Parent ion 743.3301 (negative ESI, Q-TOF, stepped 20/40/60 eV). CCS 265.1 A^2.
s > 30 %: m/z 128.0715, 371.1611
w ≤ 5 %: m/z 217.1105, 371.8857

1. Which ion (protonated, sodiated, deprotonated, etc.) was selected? [2M-H]-
2. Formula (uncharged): C20H24N2O5
3. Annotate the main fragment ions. 371.1611 C20H23N2O5-; 128.0715 C6H10NO2-
4. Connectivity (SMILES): Cc1noc(C)c1COc1ccc(CC(=O)N2CCCCC2C(=O)O)cc1
5. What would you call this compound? 1-(2-{4-[(3,5-dimethyl-1,2-oxazol-4-yl)methoxy]phenyl}acetyl)piperidine-2-carboxylic acid
